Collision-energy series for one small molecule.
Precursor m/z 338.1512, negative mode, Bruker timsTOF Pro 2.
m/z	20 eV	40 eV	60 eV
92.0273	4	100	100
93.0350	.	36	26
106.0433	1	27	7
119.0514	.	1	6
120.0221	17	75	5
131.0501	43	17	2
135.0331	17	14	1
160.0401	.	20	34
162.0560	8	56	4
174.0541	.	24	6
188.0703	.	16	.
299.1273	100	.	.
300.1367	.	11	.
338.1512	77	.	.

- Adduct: [M-H]-
- Fragment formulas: 300.1367 C16H18N3O3-, 299.1273 C16H17N3O3-, 188.0703 C11H10NO2-, 174.0541 C10H8NO2-, 162.0560 C9H8NO2-, 160.0401 C9H6NO2-, 135.0331 C7H5NO2-, 131.0501 C9H7O-
- Which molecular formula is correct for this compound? C19H21N3O3
- Can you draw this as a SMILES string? C#CCOc1ccc(C(=O)NC2CCOC(c3ccnn3C)C2)cc1
